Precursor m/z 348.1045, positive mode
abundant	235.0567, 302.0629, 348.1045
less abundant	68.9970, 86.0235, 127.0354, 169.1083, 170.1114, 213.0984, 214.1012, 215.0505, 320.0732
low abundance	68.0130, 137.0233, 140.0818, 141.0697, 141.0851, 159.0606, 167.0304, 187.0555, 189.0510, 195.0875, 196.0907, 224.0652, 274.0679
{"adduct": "[M+H]+", "formula": "C18H15F2NO4", "neutral_losses": "C2H6O (ethanol) to 302.0629", "class": "Phenylpropanoids and polyketides > Neoflavonoids", "smiles": "CCOC(=O)C1=C(N)Oc2cc(O)ccc2C1c1ccc(F)cc1F", "instrument": "Orbitrap ID-X", "collision_energy": "NCE 20/30/60 merged"}
